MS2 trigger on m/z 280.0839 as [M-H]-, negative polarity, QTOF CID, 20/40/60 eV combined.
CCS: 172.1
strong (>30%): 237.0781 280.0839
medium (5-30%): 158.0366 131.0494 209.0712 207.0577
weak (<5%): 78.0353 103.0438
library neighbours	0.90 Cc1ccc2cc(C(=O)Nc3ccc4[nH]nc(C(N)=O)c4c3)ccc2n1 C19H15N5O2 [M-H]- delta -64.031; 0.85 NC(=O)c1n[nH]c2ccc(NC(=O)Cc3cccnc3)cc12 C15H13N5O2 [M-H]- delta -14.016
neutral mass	281.0913
candidate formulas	C14H11N5O2 (-0.3 ppm), C11H17F2NO3S (+5.2 ppm), C10H19NO6S (-7.6 ppm); 24 CHNOPSFCl formulas within 10 ppm
formula	C14H11N5O2
precursor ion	C14H10N5O2-
groups	amide; benzene ring; pyridine; pyrazole
smiles	NC(=O)c1n[nH]c2ccc(NC(=O)c3cccnc3)cc12
